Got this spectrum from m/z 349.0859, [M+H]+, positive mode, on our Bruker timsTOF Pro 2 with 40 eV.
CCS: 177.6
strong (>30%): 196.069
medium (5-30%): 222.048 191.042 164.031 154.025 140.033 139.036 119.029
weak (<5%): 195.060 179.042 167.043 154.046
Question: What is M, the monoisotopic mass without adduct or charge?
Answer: 348.0782
Question: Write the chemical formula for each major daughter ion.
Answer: 196.069 C9H8F2N3+, 164.031 C9H4F2N+, 154.025 C5H4N3O3+
Question: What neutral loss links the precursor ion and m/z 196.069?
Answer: C5H3N3O3
Question: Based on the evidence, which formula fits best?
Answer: C14H10F2N6O3
Question: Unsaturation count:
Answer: 12
Question: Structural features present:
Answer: amide; nitro; benzene ring; pyrazole; aryl fluoride
Question: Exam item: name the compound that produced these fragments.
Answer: N-[3-(2,3-difluorophenyl)-1H-pyrazol-5-yl]-5-methyl-4-nitro-1H-pyrazole-3-carboxamide
Question: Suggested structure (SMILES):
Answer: Cc1[nH]nc(C(=O)Nc2cc(-c3cccc(F)c3F)n[nH]2)c1[N+](=O)[O-]
